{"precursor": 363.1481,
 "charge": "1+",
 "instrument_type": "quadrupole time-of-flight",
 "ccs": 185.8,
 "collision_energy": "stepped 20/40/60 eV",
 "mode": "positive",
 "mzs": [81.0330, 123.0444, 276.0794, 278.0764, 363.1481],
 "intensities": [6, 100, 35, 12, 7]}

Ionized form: [M+H]+. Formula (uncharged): C19H23ClN2O3. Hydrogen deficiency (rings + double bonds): 9. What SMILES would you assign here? Cc1cc(C(=O)NCC(c2ccccc2Cl)N2CCOCC2)c(C)o1.
